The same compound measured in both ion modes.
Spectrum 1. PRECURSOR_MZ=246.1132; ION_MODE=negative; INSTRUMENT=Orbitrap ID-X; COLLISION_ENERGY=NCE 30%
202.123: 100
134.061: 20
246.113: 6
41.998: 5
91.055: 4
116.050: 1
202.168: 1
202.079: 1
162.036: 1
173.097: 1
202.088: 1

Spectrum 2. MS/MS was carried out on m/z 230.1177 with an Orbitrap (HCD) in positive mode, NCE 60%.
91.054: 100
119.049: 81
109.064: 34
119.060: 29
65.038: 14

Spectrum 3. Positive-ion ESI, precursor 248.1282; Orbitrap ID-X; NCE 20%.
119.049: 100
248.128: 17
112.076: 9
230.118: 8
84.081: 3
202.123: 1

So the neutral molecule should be 247.1205 from 246.1132 as [M-H]-, 247.1210 from 230.1177 as [M+H-H2O]+, 247.1209 from 248.1282 as [M+H]+.
{"formula": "C14H17NO3", "fragments": "from the [M+H-H2O]+ precursor, 119.049 C8H7O+; 91.054 C7H7+; 65.038 C5H5+", "smiles": "Cc1ccc(C(=O)N2CCCC(C(=O)O)C2)cc1", "name": "1-(4-methylbenzoyl)piperidine-3-carboxylic acid"}
